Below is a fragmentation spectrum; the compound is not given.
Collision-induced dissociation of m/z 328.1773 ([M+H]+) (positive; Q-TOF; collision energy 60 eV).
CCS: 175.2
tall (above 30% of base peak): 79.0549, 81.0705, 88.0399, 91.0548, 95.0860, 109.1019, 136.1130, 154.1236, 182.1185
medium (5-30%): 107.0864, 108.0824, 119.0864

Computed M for [M+H]+: 328.1773 - 1.0073 = 327.1700
Accurate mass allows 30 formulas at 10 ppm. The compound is C17H21N5O2 (+1.5 ppm, 10 rings plus double bonds).
Explained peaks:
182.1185 C10H16NO2+, loss of C7H6N4
154.1236 C9H16NO+, loss of C8H6N4O
136.1130 C9H14N+, loss of C8H8N4O2
109.1019 C8H13+, loss of C9H9N5O2
95.0860 C7H11+, loss of C10H11N5O2
91.0548 C7H7+, loss of C10H15N5O2
88.0399 C3H6NO2+, loss of C14H16N4
81.0705 C6H9+, loss of C11H13N5O2
79.0549 C6H7+, loss of C11H15N5O2
Result: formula C17H21N5O2, SMILES C(c1nnnn1-c1ccccc1)N1C(C(=O)O)CC2CCCCC21
